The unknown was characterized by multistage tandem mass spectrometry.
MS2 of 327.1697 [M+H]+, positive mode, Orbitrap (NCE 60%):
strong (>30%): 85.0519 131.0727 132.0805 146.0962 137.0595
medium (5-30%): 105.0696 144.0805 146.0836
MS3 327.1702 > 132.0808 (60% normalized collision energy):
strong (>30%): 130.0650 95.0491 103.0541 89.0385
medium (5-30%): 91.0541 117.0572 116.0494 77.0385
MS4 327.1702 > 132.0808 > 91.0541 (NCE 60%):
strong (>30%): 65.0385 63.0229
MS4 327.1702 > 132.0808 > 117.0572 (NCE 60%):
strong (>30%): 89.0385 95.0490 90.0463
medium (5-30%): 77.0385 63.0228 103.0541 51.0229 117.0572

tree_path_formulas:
C19H23N2O3+ -(C10H13NO3)-> C9H10N+ -(C2H3N)-> C7H7+
C19H23N2O3+ -(C10H13NO3)-> C9H10N+ -(CH3)-> C8H7N+
Molecular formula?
C19H22N2O3
Write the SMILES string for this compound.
COc1cccc(OCC(=O)N2CCN(C)c3ccccc3C2)c1
